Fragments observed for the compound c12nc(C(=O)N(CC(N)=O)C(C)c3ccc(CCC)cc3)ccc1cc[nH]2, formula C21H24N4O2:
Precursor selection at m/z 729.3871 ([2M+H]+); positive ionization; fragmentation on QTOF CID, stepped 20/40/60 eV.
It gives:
145.0404|91 [C8H5N2O+]  147.1172|355 [C11H15+]  174.0667|491 [C9H8N3O+]  202.0618|652 [C10H8N3O2+]  219.0883|999 [C10H11N4O2+]  365.1958|98 [C21H25N4O2+].
Ion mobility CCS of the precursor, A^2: 268.4
